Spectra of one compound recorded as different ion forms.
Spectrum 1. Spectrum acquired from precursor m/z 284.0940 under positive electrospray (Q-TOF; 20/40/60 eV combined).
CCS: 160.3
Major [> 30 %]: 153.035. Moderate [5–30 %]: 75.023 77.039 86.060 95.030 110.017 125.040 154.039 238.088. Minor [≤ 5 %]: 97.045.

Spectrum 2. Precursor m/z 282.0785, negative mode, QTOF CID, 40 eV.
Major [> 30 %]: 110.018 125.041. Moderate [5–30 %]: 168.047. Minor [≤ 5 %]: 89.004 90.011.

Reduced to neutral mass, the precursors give 283.0867 from 284.0940 as [M+H]+, 283.0858 from 282.0785 as [M-H]-.
formula: C13H14FNO5
fragments: from the [M+H]+ precursor, 153.035 C8H6FO2+; 125.040 C7H6FO+; 110.017 C6H3FO+; 95.030 C6H4F+; 77.039 C6H5+
smiles: COc1cc(C(=O)NC2CCOC2C(=O)O)ccc1F
